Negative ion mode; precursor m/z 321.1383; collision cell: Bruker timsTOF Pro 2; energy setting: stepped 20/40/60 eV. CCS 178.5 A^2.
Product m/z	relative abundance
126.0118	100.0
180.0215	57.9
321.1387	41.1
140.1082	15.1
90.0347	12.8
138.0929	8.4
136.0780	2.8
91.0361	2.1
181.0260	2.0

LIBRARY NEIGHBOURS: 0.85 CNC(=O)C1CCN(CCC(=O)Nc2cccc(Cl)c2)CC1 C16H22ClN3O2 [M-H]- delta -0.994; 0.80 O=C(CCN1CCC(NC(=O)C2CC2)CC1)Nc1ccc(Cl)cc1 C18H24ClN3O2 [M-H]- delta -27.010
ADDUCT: [M-H]-
CANDIDATE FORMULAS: C17H23ClN2O2 (+2.4 ppm), C16H23N2O3P (+2.9 ppm), C12H23ClF4N2O (+6.4 ppm); 38 CHNOPSFCl formulas within 10 ppm
FORMULA: C17H23ClN2O2
FRAGMENTS: 180.0215 C9H7ClNO-, 140.1082 C8H14NO-, 126.0118 C6H5ClN-
SMILES: O=C(CCN1CCCCC1C1(O)CC1)Nc1ccccc1Cl
